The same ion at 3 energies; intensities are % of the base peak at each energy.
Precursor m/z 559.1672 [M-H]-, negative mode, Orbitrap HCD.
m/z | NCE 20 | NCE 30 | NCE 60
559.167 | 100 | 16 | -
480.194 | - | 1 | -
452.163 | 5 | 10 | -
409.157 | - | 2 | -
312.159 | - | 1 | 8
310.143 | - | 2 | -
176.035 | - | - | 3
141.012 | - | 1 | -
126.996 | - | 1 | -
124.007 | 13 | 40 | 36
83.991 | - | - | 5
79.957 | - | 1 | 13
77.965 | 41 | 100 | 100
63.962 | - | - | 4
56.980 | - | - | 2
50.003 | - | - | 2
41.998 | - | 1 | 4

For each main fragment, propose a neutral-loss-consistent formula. 79.957 O3S-. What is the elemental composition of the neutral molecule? C26H32N4O6S2. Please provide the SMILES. CCNS(=O)(=O)NC(=O)c1csc(CN(CCCc2ccccc2)C(=O)c2cc(OC)c(C)c(OC)c2)n1.
